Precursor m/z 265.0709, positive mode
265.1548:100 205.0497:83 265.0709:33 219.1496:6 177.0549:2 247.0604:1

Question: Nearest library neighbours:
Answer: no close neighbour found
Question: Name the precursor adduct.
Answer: [M+H]+
Question: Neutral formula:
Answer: C13H12O6
Question: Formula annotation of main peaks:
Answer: 205.0497 C11H9O4+
Question: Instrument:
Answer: Orbitrap ID-X
Question: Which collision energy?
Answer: NCE 20%
